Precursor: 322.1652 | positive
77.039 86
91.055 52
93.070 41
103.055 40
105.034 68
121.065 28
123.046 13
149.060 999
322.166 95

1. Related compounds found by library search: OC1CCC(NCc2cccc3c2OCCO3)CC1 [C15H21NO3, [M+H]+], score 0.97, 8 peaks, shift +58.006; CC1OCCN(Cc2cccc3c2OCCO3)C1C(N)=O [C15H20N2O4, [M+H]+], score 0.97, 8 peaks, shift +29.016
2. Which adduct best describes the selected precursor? [M+H]+
3. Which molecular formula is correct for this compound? C17H23NO5
4. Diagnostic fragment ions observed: 91.055 = benzyl/tropylium; 77.039 = phenyl
5. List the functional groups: carboxylic acid; secondary amine; benzene ring
6. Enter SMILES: O=C(O)C(CNCc1cccc2c1OCCO2)C1CCOCC1
7. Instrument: Bruker timsTOF Pro 2
8. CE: stepped 20/40/60 eV
9. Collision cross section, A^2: 172.9
